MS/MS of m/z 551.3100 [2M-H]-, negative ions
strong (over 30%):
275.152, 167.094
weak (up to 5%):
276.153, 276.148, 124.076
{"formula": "C14H20N4O2", "fragments": "275.152 C14H19N4O2-, 167.094 C7H11N4O-", "smiles": "O=C(C1CC2CC2C1)N1CCC(c2nc(=O)[nH][nH]2)CC1", "instrument": "Bruker timsTOF Pro 2", "collision_energy": "60 eV", "ccs": "245.2"}
